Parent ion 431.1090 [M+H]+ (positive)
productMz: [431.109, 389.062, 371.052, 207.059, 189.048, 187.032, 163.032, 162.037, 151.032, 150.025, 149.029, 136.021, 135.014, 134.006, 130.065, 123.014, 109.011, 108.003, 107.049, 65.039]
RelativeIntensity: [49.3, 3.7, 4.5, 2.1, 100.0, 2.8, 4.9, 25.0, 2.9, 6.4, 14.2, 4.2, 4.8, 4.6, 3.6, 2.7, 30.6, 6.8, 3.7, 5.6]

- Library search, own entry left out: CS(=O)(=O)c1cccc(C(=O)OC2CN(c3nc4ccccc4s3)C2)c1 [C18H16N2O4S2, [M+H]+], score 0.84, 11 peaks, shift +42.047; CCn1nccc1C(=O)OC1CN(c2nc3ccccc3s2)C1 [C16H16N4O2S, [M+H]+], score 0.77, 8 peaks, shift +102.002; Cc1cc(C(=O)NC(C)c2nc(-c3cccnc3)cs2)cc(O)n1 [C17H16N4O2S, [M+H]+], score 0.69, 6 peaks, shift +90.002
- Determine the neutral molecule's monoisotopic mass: 430.1021
- Candidate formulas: C24H19ClN4S (-0.4 ppm), C21H22N2O4S2 (-0.9 ppm), C13H21ClF2N6O4S (+3.6 ppm), C21H19FN2O5S (+4.3 ppm), C13H15FN8O8 (+4.7 ppm); 149 CHNOPSFCl formulas within 5 ppm
- Write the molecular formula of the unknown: C21H22N2O4S2
- Product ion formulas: 189.048 C10H9N2S+; 163.032 C8H7N2S+; 162.037 C9H8NS+; 150.025 C7H6N2S+; 135.014 C7H5NS+; 134.006 C7H4NS+; 109.011 C6H5S+; 108.003 C6H4S+
- Structure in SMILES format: CC(C)S(=O)(=O)c1ccc(CC(=O)OC2CN(c3nc4ccccc4s3)C2)cc1
- Instrument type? Orbitrap ID-X, MSn scans merged into one pseudo-MS2
- Which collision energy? NCE 20/30/40/60 merged
